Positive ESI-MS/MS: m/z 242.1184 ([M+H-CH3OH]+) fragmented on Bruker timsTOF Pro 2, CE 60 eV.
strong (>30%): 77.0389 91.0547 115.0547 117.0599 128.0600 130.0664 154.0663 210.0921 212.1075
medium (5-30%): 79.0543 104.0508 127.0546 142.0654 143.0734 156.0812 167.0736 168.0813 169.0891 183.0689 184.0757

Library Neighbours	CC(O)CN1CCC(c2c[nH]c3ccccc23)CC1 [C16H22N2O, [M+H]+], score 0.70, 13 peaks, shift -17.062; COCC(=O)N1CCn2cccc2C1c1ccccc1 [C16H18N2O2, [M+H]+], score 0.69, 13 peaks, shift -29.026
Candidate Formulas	C16H19NO3 (+3.1 ppm), C10H21F2NO5 (-5.3 ppm), C14H16FN5 (-6.0 ppm), C9H16FN7O2 (+8.7 ppm); 14 CHNOPSFCl formulas within 10 ppm
Formula	C16H19NO3
Fragments	212.1075 C14H14NO+; 154.0663 C11H8N+; 130.0664 C9H8N+; 91.0547 C7H7+; 77.0389 C6H5+
Diagnostic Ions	91.0547 = benzyl/tropylium; 77.0389 = phenyl
Smiles	COCc1cccc(OCc2noc3c2CCCC3)c1
